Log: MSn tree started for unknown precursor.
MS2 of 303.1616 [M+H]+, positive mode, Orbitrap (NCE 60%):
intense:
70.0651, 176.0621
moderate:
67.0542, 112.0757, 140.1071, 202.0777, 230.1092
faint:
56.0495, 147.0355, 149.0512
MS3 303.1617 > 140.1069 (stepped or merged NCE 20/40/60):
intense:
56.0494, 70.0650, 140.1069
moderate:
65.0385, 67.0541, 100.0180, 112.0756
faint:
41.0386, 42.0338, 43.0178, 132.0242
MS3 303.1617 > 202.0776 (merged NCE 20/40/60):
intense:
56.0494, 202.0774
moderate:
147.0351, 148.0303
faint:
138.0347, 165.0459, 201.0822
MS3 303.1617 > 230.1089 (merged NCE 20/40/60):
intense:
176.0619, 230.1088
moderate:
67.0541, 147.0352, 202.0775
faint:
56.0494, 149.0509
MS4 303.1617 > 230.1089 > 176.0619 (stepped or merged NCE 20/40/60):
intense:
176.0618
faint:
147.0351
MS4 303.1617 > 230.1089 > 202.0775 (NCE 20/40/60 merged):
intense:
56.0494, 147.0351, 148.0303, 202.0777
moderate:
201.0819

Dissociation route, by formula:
C16H20FN4O+ -(C8H6FN3)-> C8H14NO+
C16H20FN4O+ -(C5H11NO)-> C11H9FN3+
C16H20FN4O+ -(C3H7NO)-> C13H13FN3+ -(C4H6)-> C9H7FN3+
C16H20FN4O+ -(C3H7NO)-> C13H13FN3+ -(C2H4)-> C11H9FN3+
Formula: C16H19FN4O
Smiles: CC(=O)N(C)C1CCN(c2ncnc3cc(F)ccc23)CC1
